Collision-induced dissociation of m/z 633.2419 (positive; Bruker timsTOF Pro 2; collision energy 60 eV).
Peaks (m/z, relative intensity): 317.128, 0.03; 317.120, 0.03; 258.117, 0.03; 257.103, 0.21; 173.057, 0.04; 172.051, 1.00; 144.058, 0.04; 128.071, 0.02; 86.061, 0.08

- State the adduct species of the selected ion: [2M+H]+
- Chemical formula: C15H16N4O4
- Main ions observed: 257.103 C13H13N4O2+, 172.051 C9H6N3O+, 86.061 C4H8NO+
- Deduced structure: O=C(O)CC1CN(C(=O)c2cccc(-n3cncn3)c2)CCO1
